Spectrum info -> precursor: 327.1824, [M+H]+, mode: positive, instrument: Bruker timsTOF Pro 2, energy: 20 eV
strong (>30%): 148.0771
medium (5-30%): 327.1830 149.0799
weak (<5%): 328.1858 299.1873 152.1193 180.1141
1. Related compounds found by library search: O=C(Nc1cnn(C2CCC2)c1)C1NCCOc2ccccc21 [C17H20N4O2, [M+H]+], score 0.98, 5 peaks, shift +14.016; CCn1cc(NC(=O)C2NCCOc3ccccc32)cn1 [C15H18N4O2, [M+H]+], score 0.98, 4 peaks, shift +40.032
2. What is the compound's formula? C18H22N4O2
3. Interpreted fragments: 148.0771 C9H10NO+
4. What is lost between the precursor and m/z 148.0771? C9H13N3O
5. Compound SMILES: O=C(Nc1cnn(C2CCCC2)c1)C1NCCOc2ccccc21
6. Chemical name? N-(1-cyclopentyl-1H-pyrazol-4-yl)-2,3,4,5-tetrahydro-1,4-benzoxazepine-5-carboxamide
